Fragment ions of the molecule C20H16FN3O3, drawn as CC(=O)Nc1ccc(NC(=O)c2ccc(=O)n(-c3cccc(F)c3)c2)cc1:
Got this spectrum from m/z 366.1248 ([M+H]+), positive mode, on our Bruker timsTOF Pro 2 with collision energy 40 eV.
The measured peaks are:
ABUNDANT, >30%	188.0509 [C11H7FNO+] 216.0459 [C12H7FNO2+]
LESS ABUNDANT, 5-30%	160.0561 [C10H7FN+] 190.0669 [C11H9FNO+] 306.1038 [C18H13FN3O+] 324.1147 [C18H15FN3O2+] 348.1151 [C20H15FN3O2+]
LOW ABUNDANCE, <5%	133.0454 320.1197 [C19H15FN3O+] 366.1252 [C20H17FN3O3+]
